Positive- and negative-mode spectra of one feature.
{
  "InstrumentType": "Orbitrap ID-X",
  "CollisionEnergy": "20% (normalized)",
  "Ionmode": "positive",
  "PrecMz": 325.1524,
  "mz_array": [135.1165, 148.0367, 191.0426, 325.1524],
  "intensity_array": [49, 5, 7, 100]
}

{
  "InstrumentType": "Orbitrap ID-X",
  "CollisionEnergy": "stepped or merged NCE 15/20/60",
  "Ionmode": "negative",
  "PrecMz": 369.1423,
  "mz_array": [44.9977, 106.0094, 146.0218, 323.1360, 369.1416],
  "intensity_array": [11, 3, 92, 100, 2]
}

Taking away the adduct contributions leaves 324.1451 from 325.1524 as [M+H]+; 324.1441 from 369.1423 as [M+HCOO]-.
FORMULA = C17H19F3N2O
FRAGMENTS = from the [M+HCOO]- precursor, 323.1360 C17H18F3N2O-, 146.0218 C6H3F3N-
SMILES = Fc1c(F)ccc(NC(=O)NC23CC4CC(CC(C4)C2)C3)c1F
